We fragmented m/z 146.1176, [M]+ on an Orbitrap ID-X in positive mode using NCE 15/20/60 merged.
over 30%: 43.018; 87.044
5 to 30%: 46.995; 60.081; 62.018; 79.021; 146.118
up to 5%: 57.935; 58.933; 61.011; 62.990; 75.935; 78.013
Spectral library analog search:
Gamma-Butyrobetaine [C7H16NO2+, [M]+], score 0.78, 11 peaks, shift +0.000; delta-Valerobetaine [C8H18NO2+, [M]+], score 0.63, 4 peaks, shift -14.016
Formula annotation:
C7H16NO2+
Major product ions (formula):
87.044 C4H7O2+; 60.081 C3H10N+; 43.018 C2H3O+
functional_groups:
ester; quaternary ammonium
What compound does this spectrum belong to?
acetylcholine
In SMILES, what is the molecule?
C[N+](C)(C)CCOC(C)=O
